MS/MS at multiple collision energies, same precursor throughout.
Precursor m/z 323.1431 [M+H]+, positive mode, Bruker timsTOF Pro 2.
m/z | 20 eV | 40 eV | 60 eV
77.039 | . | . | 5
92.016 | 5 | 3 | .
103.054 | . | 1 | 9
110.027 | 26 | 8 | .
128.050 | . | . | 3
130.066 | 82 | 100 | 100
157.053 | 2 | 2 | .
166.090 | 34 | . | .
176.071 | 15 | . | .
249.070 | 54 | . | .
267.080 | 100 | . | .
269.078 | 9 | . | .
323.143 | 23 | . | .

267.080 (C12H15N2O3S+) rules the low-energy spectrum, and 130.066 (C9H8N+) rules the high-energy one.
- From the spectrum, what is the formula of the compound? C16H22N2O3S
- Report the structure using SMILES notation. [nH]1cc(CC(=O)NCCS(=O)(=O)C(C)(C)C)c2ccccc12
